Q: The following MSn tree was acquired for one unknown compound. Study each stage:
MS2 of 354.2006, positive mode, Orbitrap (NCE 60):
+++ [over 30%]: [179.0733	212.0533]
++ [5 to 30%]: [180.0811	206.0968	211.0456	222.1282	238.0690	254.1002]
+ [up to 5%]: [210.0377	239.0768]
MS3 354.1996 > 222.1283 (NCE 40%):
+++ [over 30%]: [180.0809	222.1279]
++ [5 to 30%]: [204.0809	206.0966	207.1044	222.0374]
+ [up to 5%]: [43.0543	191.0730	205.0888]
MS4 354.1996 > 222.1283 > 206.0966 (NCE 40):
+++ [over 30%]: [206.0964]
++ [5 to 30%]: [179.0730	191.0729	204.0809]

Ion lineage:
C21H28N3S+ -(C5H12N2S)-> C16H16N+ -(CH4)-> C15H12N+
Question: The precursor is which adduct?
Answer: [M+H]+
Question: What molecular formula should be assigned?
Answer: C21H27N3S
Question: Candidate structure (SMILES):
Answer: c1ccc2c(n1)Sc1ccc(C(C)C)cc1C(N1CCN(C)CC1)C2
